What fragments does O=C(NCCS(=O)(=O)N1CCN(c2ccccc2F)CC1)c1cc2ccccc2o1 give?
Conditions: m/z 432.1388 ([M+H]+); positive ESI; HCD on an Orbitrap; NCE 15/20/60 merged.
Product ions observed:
91.0539 ... 7; 120.0805 ... 6; 138.0712 ... 19; 145.0283 ... 100; 181.1134 ... 85; 188.0706 ... 13; 252.0323 ... 62; 432.1381 ... 13
